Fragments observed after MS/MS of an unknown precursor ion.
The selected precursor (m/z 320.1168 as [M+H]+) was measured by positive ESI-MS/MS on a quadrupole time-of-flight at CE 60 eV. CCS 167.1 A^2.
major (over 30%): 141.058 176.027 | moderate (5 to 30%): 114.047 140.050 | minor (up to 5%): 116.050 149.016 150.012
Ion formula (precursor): C16H19ClN3O2+. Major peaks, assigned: 176.027 C10H7ClN+; 141.058 C10H7N+; 140.050 C10H6N+. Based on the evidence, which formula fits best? C16H18ClN3O2. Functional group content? amide, methoxy, tertiary amine, benzene ring, pyridine, pyrrolidine, aryl chloride. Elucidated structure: COC1CC(C(N)=O)N(Cc2cc(Cl)cc3cccnc23)C1.
